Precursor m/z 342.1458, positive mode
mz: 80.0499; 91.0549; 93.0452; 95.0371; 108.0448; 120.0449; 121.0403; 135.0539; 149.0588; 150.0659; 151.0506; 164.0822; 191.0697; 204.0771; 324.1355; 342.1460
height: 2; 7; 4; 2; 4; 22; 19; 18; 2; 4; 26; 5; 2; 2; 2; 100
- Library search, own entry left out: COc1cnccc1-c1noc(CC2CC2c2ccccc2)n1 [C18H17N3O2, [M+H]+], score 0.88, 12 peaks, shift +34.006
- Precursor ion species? [M+H]+
- Candidate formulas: C18H19N3O4 (+2.8 ppm), C16H21F2N3OS (+3.5 ppm), C18H20ClN5 (-6.4 ppm), C11H24FN5O2S2 (+8.7 ppm); 55 CHNOPSFCl formulas within 10 ppm
- Formula: C18H19N3O4
- Note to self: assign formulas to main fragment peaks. 164.0822 C8H10N3O+; 150.0659 C7H8N3O+; 91.0549 C7H7+
- Report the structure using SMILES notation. COc1cnccc1-c1noc(CC(O)COCc2ccccc2)n1
- Name: 1-(benzyloxy)-3-[3-(3-methoxypyridin-4-yl)-1,2,4-oxadiazol-5-yl]propan-2-ol
- Instrument: Bruker timsTOF Pro 2
- Collision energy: stepped 20/40/60 eV
- Collision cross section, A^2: 180.0
